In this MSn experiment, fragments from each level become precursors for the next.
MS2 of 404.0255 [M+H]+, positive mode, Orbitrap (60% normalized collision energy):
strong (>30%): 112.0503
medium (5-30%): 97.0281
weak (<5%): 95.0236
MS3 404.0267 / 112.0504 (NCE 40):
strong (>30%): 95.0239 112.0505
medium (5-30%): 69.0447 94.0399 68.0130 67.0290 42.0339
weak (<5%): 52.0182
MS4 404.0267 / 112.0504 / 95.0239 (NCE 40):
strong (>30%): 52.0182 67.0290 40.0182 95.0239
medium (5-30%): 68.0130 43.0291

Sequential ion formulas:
C9H16N3O11P2+, minus C5H10O10P2 gives C4H6N3O+, minus H3N gives C4H3N2O+
Question: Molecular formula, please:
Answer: C9H15N3O11P2
Question: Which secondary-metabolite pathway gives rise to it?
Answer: Carbohydrates > Nucleosides > Pyrimidine nucleos(t)ides
Question: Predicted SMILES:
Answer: Nc1ccn(C2OC(COP(=O)(O)OP(=O)(O)O)C(O)C2O)c(=O)n1
Question: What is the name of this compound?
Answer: Cytidine 5'-diphosphate
Question: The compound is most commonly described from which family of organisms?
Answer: Hominidae
